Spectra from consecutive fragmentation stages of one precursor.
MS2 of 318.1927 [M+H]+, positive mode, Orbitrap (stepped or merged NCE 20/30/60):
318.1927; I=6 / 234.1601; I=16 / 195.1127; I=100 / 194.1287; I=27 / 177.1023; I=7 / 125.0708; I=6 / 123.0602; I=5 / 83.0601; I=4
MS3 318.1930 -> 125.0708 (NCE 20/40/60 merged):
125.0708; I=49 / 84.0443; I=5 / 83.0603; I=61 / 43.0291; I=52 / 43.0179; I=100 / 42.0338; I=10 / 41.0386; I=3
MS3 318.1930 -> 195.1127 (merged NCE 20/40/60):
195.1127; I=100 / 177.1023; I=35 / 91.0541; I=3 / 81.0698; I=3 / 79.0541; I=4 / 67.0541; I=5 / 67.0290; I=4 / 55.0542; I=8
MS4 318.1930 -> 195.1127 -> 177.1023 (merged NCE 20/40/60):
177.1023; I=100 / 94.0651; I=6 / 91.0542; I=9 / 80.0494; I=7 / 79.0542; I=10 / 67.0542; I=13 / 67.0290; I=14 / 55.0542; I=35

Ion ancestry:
C16H24N5O2+ -(C10H15N3O)-> C6H9N2O+
State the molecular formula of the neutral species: C16H23N5O2. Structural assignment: Cc1nc(C(C)(C)NC(=O)c2cc(C3CCCCC3)[nH]n2)no1.
